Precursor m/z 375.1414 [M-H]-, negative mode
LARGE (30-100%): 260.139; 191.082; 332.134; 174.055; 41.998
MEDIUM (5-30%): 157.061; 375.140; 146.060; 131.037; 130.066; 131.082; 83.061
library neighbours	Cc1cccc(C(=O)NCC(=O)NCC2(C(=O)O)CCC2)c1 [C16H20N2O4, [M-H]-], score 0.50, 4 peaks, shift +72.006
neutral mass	376.1495
formula	C16H20N6O5
smiles	CC(C(=O)NC(CCCNC(N)=O)C(=O)O)n1nnc2ccccc2c1=O
instrument	Orbitrap ID-X, MSn scans merged into one pseudo-MS2
collision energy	NCE 20/30/40/60 merged
